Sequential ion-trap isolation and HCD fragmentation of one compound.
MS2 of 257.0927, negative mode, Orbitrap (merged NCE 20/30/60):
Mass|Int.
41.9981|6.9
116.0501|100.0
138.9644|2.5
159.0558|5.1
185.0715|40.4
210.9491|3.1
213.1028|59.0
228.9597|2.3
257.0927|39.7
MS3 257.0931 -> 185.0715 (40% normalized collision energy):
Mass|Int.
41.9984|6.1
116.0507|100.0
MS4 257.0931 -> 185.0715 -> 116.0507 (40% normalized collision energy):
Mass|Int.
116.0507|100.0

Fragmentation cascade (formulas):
C14H13N2O3- -(C3H4O2)-> C11H9N2O- -(C3H3NO)-> C8H6N-
{"adduct": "[M-H]-", "formula": "C14H14N2O3", "smiles": "O=C(NC1(C(=O)O)CCC1)c1cc2ccccc2[nH]1"}
